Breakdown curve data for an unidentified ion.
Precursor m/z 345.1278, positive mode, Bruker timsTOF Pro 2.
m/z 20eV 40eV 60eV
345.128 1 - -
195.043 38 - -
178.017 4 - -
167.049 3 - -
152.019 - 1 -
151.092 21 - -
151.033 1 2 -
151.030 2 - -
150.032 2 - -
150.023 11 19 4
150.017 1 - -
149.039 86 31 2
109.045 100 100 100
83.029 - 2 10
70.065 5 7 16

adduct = [M+H]+
formula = C15H21FN2O4S
smiles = CCC(Cc1ccc(F)cc1)NS(=O)(=O)N1CCCC1C(=O)O
